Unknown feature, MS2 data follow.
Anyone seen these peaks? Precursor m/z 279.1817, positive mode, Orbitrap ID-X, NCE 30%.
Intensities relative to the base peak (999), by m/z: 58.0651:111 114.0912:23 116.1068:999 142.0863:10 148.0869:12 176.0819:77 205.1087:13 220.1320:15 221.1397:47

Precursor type [M+H]+; M(neutral) = 279.1817 - 1.0073 = 278.1744 Da.
Within 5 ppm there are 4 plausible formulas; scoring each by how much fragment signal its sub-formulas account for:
C14H22N4O2 +0.5 ppm, 100%
C14H30OS2 +2.2 ppm, 6%
C11H23FN4O3 -3.6 ppm, 87%
C9H23ClN8 +3.6 ppm, 20%
The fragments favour C14H22N4O2 (+0.5 ppm; RDBE 6).
Main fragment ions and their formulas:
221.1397 C11H17N4O+, loss of C3H6O
176.0819 C9H10N3O+, loss of C5H13NO
116.1068 C6H14NO+, loss of C8H9N3O
58.0651 C3H8N+, loss of C11H15N3O2
Matched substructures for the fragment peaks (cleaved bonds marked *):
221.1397 *N(CC)Cc1cc(-c2cnn(C)c2C)no1
176.0819 *Cc1cc(-c2cnn(C)c2C)no1
116.1068 *CN(CC)C(C)CO
58.0651 *CN(*)CC
The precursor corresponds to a C14H22N4O2 species with structure CCN(Cc1cc(-c2cnn(C)c2C)no1)C(C)CO.
